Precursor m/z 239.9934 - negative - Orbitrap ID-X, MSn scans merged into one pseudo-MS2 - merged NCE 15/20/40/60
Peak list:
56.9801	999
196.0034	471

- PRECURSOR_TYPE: [M-H]-
- State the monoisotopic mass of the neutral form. 241.0009
- Possible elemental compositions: C10H5F2NO2S (-1.0 ppm), C7H4ClN5O3 (+1.7 ppm), C5H6ClF2N5S (+2.6 ppm), C13H4FNOS (+3.8 ppm), C6H12NO3PS2 (+4.4 ppm); 7 CHNOPSFCl formulas within 5 ppm
- Predicted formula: C10H5F2NO2S
- Structure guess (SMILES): O=C(O)c1cnc(-c2ccc(F)c(F)c2)s1
